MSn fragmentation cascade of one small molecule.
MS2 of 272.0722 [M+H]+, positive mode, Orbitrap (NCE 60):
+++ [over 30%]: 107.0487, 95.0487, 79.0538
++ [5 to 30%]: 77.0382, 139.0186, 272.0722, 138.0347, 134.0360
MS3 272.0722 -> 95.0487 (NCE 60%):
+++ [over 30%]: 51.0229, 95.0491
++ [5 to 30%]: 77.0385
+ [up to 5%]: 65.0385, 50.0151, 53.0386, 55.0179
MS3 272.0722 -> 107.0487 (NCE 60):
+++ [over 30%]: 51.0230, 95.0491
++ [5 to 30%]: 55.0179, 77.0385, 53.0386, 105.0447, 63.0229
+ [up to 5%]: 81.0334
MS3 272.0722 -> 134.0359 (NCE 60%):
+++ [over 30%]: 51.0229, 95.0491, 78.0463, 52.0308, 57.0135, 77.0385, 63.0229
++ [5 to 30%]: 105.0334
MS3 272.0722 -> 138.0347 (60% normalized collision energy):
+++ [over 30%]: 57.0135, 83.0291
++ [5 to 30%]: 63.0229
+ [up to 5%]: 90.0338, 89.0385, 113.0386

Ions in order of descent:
C15H11FNO3+ -(C9H4FNO2)-> C6H7O+
formula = C15H10FNO3
smiles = c1c(O)cc2nc(-c3ccc(O)c(F)c3)oc2c1C=C
name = Prinaberel
